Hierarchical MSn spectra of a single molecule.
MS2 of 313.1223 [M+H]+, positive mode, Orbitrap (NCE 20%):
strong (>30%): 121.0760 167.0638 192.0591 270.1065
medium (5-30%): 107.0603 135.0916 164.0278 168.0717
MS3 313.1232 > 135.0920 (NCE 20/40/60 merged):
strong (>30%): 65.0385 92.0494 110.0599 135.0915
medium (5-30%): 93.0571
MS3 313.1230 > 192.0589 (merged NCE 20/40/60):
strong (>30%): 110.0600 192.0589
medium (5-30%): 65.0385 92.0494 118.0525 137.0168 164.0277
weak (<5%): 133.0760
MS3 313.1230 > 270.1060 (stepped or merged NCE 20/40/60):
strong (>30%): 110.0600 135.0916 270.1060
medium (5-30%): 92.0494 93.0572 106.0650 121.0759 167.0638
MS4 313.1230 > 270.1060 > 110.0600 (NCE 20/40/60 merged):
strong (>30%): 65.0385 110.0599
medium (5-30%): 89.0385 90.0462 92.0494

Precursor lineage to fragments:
C15H17N6S+ -(C7H6N4S)-> C8H11N2+
C15H17N6S+ -(HN3)-> C15H16N3S+
formula: C15H16N6S
smiles: c1ccc(-n2nnnc2SCCNCc2ccccn2)cc1
